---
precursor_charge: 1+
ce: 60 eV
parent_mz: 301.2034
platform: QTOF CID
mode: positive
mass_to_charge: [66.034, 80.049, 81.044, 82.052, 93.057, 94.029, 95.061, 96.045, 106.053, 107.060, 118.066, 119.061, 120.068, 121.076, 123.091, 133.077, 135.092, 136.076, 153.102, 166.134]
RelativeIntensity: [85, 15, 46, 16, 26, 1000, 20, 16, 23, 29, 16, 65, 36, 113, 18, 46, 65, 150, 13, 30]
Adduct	[M+H]+
Formula	C17H24N4O
Groups	amide; imidazole
Smiles	CC(C)n1cccc1C(=O)N(C)CC1CCc2nccn2C1
